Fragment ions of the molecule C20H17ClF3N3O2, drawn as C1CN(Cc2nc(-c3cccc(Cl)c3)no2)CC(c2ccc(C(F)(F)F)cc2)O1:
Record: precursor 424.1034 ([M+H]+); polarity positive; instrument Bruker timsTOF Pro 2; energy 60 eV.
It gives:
128.062	7
130.066	19
133.046	47
144.082	9
145.089	10
147.061	10
153.052	39
159.042	77
165.052	10
166.048	29
167.063	14
173.058	16
177.051	20
185.052	24
186.053	22
198.053	14
199.060	11
212.069	11
214.084	100
244.095	28
Collision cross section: 206.3
